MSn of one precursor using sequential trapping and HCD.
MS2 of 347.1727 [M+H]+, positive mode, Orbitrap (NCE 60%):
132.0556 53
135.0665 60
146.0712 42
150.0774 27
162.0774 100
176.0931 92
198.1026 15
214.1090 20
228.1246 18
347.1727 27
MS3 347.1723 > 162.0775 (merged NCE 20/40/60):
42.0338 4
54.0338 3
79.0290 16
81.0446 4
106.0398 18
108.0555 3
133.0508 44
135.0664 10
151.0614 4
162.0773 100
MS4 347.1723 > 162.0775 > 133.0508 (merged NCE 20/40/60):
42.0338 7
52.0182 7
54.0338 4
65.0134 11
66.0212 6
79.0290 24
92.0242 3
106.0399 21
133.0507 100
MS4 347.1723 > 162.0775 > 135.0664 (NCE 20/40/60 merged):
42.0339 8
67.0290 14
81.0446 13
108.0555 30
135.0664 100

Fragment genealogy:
C18H19N8+ -(C11H11N3)-> C7H8N5+ -(CH3N)-> C6H5N4+
C18H19N8+ -(C11H11N3)-> C7H8N5+ -(CHN)-> C6H7N4+
FORMULA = C18H18N8
SMILES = Cn1cnc2c(N3CC4CN(c5ncccc5C#N)CC4C3)ncnc21
NAME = 2-[5-(9-methyl-9H-purin-6-yl)-octahydropyrrolo[3,4-c]pyrrol-2-yl]pyridine-3-carbonitrile
